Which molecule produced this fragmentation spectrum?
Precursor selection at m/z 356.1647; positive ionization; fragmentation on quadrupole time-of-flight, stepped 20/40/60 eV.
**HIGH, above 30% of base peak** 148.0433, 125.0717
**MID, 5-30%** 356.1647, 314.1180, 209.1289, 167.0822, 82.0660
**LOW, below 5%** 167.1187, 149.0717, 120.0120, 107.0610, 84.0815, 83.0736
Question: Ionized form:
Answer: [M+H]+
Question: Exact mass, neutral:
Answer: 355.1566
Question: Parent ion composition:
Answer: C16H26N3O4S+
Question: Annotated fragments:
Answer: 167.0822 C8H11N2O2+; 148.0433 C5H10NO2S+; 125.0717 C6H9N2O+
Question: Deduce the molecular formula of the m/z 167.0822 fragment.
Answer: C8H11N2O2+
Question: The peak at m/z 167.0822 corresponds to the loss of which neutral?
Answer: C8H15NO2S
Question: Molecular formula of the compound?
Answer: C16H25N3O4S
Question: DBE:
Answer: 6
Question: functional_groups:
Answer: amide, tertiary amine, pyridine
Question: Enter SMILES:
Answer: Cc1cnc(OC(C)C)c(NC(=O)CC2CS(=O)(=O)CCN2C)c1
